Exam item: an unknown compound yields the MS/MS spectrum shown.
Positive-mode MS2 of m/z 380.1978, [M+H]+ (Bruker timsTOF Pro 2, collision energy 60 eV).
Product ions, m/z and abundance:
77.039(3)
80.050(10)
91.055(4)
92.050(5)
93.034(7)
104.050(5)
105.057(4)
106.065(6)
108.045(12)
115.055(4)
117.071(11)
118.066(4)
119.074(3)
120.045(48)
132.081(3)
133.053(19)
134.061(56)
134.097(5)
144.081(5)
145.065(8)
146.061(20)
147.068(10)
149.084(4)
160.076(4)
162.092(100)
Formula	C22H25N3O3
Name	N-cyclopropyl-3-{[2-(3-methyl-3,4-dihydro-2H-1,4-benzoxazin-4-yl)acetamido]methyl}benzamide
Smiles	CC1COc2ccccc2N1CC(=O)NCc1cccc(C(=O)NC2CC2)c1
